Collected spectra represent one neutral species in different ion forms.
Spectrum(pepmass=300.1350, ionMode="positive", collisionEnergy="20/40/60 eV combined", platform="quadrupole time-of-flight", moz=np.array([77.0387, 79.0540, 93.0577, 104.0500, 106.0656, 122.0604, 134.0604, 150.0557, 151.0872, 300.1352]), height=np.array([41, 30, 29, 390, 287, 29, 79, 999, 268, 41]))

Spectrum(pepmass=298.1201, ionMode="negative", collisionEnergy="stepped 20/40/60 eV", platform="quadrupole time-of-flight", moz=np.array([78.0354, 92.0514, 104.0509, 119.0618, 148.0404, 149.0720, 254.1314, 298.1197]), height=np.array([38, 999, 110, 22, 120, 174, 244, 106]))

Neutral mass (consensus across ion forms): 299.1277 from 300.1350 as [M+H]+; 299.1274 from 298.1201 as [M-H]-
Question: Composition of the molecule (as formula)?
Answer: C16H17N3O3
Question: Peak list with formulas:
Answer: from the [M-H]- precursor, 254.1314 C15H16N3O-; 149.0720 C8H9N2O-; 148.0404 C8H6NO2-; 104.0509 C7H6N-; 92.0514 C6H6N-
Question: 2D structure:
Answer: CCc1ccnc(C(=O)NC(Cc2ccncc2)C(=O)O)c1
Question: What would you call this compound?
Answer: 2-[(4-ethylpyridin-2-yl)formamido]-3-(pyridin-4-yl)propanoic acid
